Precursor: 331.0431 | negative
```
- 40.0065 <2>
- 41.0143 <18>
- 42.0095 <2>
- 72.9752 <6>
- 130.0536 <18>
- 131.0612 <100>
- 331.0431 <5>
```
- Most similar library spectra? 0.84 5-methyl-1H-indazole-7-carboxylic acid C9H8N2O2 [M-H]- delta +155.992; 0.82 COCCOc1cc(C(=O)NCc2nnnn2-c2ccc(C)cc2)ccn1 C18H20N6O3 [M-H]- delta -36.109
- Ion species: [M-H]-
- What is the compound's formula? C13H12N6OS2
- Structure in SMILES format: c1cc(C)ccc1-n1nnnc1SCC(=O)Nc1nccs1
- Instrument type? Orbitrap ID-X, MSn scans merged into one pseudo-MS2
- Collision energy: stepped or merged NCE 15/20/40/60
